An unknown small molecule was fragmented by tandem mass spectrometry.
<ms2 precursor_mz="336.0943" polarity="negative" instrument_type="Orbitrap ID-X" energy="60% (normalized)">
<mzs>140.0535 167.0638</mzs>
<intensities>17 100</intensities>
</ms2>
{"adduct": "[M+Cl]-", "formula": "C16H19N3OS", "smiles": "Cc1ccc(NC(=O)Nc2nc3c(s2)CC(C)CC3)cc1"}
